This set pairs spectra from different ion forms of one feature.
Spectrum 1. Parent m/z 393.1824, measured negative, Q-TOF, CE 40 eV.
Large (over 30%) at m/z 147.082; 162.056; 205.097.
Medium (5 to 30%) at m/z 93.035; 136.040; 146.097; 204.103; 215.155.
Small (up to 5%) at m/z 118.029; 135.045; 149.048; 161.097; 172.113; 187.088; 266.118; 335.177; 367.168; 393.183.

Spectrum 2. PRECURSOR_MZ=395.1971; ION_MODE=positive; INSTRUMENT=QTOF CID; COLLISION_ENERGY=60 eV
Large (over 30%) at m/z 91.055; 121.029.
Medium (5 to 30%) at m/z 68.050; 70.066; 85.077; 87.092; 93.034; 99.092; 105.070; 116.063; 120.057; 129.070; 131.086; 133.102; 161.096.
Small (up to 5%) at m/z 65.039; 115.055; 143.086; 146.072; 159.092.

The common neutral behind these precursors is 394.1897 from 393.1824 as [M-H]-, 394.1898 from 395.1971 as [M+H]+.
{"formula": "C23H26N2O4", "fragments": "from the [M-H]- precursor, 205.097 C11H13N2O2-; 204.103 C12H14NO2-; 162.056 C9H8NO2-; 147.082 C10H11O-; 146.097 C10H12N-", "smiles": "O=C(COc1ccc2c(c1)CCCC2)N1CCN(C(=O)c2ccccc2O)CC1"}
